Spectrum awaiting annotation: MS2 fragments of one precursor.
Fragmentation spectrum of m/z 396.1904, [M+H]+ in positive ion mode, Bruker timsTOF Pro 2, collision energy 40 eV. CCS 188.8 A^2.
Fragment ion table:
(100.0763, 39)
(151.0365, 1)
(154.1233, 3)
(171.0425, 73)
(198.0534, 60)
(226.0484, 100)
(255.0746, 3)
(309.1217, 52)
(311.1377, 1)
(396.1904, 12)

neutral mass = 395.1821
precursor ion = C20H25F3N3O2+
fragments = 309.1217 C16H16F3N2O+, 255.0746 C12H10F3N2O+, 226.0484 C11H7F3NO+, 198.0534 C10H7F3N+, 100.0763 C5H10NO+
neutral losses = C4H9NO (morpholine) to 309.1217
diagnostic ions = 100.0763 = methylene-morpholinium
formula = C20H24F3N3O2
rdbe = 9
groups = tertiary amine; benzene ring; morpholine; pyrrolidine; trifluoromethyl
smiles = C(F)(F)(F)c1ccc(-c2nc(CN3CCC(CN4CCOCC4)C3)co2)cc1
name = 4-{[1-({2-[4-(trifluoromethyl)phenyl]-1,3-oxazol-4-yl}methyl)pyrrolidin-3-yl]methyl}morpholine
